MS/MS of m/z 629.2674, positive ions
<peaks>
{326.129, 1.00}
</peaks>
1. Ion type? [2M+Na]+
2. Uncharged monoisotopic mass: 303.1394
3. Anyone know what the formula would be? C13H19F2N3O3
4. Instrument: Bruker timsTOF Pro 2
5. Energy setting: 20 eV
6. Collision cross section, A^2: 227.6
